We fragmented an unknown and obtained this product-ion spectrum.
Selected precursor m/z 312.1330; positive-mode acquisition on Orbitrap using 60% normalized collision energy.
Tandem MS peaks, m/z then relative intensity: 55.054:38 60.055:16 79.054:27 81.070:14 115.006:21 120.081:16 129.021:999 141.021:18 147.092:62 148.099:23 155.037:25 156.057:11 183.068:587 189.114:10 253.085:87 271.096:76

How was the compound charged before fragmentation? [M+H]+. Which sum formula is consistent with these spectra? C12H18ClN7O. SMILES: NC(N)=NC(=O)c1nc(Cl)c(N2CCCCCC2)nc1N. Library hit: n,n-hexamethyleneamiloride.
